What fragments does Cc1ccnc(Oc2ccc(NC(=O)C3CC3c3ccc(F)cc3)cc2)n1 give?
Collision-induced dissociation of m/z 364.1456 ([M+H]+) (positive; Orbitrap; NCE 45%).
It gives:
111.055 = 14; 115.054 = 11; 135.060 = 81; 159.091 = 39; 163.055 = 100;
173.051 = 33; 200.082 = 12; 202.097 = 51
